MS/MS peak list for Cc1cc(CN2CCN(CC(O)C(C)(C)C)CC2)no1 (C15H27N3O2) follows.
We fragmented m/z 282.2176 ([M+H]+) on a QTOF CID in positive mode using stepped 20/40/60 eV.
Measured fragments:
# +++ above 30% of base peak
282.2184 [C15H28N3O2+]
# ++ 5-30%
70.0655 [C4H8N+], 97.0763 [C5H9N2+], 98.0842 [C5H10N2+], 112.0999 [C6H12N2+], 143.1183 [C7H15N2O+], 194.1293 [C10H16N3O+], 199.1811 [C11H23N2O+]
CCS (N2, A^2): 172.5
